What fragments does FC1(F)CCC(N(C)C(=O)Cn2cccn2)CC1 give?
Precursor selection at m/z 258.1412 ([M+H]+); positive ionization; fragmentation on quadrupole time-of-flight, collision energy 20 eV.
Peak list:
m/z 81.0457 : 8 | 99.0614 : 5 C6H8F+ | 122.0721 : 10 | 140.0826 : 54 C6H10N3O+ | 190.1047 : 4 C9H14F2NO+ | 238.1356 : 38 C12H17FN3O+ | 258.1421 : 100 C12H18F2N3O+.
CCS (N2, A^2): 158.4
